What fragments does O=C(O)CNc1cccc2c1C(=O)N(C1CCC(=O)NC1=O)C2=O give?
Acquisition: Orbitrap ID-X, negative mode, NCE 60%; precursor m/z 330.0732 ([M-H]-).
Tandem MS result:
41.9981:49[CNO-] 102.0345:6[C7H4N-] 131.0612:17[C8H7N2-] 132.0453:6[C8H6NO-] 146.0249:9[C8H4NO2-] 160.0276:31[C8H4N2O2-] 160.0406:8[C9H6NO2-] 174.0434:6[C9H6N2O2-] 175.0511:100[C9H7N2O2-] 189.0668:10[C10H9N2O2-] 201.0664:7[C11H9N2O2-] 215.0460:11[C11H7N2O3-]
